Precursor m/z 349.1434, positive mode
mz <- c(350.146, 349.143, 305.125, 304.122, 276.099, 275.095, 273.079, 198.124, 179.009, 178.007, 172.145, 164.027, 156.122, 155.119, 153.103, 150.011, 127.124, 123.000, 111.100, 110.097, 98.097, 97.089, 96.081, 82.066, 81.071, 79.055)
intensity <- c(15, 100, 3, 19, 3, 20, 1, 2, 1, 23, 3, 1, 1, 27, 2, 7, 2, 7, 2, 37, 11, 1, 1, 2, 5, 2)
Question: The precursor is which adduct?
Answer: [M+H]+
Question: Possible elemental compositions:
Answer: C17H21ClN4O2 (+2.4 ppm), C13H27F2O4PS (+7.3 ppm), C22H21ClN2 (-9.2 ppm); 81 CHNOPSFCl formulas within 10 ppm
Question: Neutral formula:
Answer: C17H21ClN4O2
Question: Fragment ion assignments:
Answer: 178.007 C9H5ClNO+; 155.119 C8H15N2O+; 110.097 C7H12N+
Question: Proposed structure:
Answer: CC1C(NC(=O)c2cc3cc(Cl)ccc3[nH]2)CCCN1CC(N)=O
Question: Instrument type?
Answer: Bruker timsTOF Pro 2
Question: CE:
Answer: stepped 20/40/60 eV
Question: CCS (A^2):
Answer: 191.4
